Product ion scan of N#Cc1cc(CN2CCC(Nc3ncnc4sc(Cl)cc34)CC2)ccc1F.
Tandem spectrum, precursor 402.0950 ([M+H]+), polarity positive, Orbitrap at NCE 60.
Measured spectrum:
Peak m/z	intensity	Ion
55.0540	4.2	C4H7+
134.0398	100.0	C8H5FN+
185.9889	2.4	C6H5ClN3S+
217.1140	5.8	C13H14FN2+
224.0048	3.7	C9H7ClN3S+
